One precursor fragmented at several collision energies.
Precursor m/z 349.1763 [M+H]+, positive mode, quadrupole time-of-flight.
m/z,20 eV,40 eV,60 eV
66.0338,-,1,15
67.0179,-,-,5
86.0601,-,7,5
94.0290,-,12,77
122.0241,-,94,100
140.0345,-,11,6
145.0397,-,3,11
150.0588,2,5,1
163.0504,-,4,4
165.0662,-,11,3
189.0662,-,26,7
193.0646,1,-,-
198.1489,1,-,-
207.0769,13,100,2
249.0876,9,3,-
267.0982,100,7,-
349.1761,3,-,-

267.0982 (C12H15N2O5+) rules the low-energy spectrum, and 122.0241 (C6H4NO2+) rules the high-energy one.
So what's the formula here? C18H24N2O5. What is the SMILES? O=C(O)CC1COCCN1C(=O)c1ccnc(OC2CCCCC2)c1. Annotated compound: 2-{4-[2-(cyclohexyloxy)pyridine-4-carbonyl]morpholin-3-yl}acetic acid.
